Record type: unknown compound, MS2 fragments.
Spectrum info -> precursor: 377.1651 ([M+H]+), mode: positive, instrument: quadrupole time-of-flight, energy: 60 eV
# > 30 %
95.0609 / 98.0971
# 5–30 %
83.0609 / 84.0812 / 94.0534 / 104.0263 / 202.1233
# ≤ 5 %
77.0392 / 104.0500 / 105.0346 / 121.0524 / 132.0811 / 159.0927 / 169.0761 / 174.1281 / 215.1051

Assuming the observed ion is [M+H]+, M is 377.1651 - 1.0073 = 376.1578 Da.
Formula: C18H24N4O3S, +2.4 ppm, RDBE 9 (one of 98 candidates at 10 ppm).
Consistent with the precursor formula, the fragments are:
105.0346 C7H5O+, loss of C11H20N4O2S; benzoyl
98.0971 C6H12N+, loss of C12H13N3O3S
95.0609 C5H7N2+, loss of C13H18N2O3S
94.0534 C5H6N2+, loss of C13H19N2O3S
84.0812 C5H10N+, loss of C13H15N3O3S; tetrahydropyridinium (piperidine type)
83.0609 C4H7N2+, loss of C14H18N2O3S
What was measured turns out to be Cc1n[nH]cc1CNC(=O)c1ccc(S(=O)(=O)N2CCC(C)CC2)cc1, i.e. C18H24N4O3S.
